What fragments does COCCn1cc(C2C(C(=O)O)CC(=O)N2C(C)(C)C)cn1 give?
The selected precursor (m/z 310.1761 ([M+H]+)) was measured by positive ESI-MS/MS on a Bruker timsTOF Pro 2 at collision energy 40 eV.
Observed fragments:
strong (>30%): 95.061 [C5H7N2+] 165.104 [C9H13N2O+] 208.110 [C10H14N3O2+] 209.093 [C10H13N2O3+] 161.071 [C9H9N2O+] 133.077 [C8H9N2+] 222.088 [C10H12N3O3+] 127.087 [C6H11N2O+]
CCS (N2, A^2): 177.9
